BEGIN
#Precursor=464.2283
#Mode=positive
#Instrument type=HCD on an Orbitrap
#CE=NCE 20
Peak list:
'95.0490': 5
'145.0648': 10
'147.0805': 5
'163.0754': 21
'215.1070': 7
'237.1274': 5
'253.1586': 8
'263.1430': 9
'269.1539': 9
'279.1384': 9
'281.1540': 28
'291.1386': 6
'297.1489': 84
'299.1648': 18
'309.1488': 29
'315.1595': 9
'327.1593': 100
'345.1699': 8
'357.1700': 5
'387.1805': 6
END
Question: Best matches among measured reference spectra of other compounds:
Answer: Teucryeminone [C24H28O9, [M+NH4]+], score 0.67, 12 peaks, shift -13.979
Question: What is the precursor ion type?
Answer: [M+NH4]+
Question: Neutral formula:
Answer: C24H30O8
Question: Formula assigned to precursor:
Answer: C24H34NO8+
Question: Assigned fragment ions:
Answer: 327.1593 C20H23O4+; 315.1595 C19H23O4+; 309.1488 C20H21O3+; 299.1648 C19H23O3+; 297.1489 C19H21O3+; 281.1540 C19H21O2+; 163.0754 C10H11O2+; 145.0648 C10H9O+
Question: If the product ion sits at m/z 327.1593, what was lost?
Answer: C4H11NO4
Question: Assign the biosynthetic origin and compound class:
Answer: Terpenoids / Diterpenoids / Colensane and Clerodane diterpenoids
Question: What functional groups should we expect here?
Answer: ester; ketone; furan; epoxide
Question: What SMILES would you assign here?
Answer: CC(=O)OCC12C(=O)CC(C)C3(CC(c4ccoc4)OC3OC(C)=O)C1CCCC21CO1
Question: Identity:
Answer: Gnaphalidin
Question: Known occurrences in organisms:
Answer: Teucrium gnaphalodes
